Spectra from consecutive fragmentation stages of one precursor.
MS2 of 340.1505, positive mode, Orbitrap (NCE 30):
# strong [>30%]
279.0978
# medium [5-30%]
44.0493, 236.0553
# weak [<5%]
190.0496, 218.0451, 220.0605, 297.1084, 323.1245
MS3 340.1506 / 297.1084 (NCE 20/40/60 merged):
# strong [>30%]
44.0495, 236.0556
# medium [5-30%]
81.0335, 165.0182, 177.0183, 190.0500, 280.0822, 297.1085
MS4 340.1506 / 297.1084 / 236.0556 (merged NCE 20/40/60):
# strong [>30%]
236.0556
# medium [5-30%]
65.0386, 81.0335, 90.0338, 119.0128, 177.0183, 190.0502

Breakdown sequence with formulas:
C15H22N3O6+, minus C2H5N gives C13H17N2O6+, minus C2H7NO gives C11H10NO5+
PRECURSOR_TYPE:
[M+H]+
Composition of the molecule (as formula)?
C15H21N3O6
Into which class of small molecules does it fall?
Benzenoids > Benzene and substituted derivatives > Benzoic acids and derivatives
Identified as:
LM 22A4
Report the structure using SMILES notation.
O=C(NCCO)c1cc(C(=O)NCCO)cc(C(=O)NCCO)c1
